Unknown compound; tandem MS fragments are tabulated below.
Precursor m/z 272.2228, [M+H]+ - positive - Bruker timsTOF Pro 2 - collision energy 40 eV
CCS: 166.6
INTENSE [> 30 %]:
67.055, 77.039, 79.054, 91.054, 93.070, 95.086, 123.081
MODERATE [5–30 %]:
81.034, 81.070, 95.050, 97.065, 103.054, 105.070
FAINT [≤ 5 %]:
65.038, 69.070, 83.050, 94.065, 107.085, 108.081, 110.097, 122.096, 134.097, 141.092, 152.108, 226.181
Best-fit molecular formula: C15H29NO3. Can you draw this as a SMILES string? CCOC1CC(NCC(O)C(C)C)C12CCOCC2.
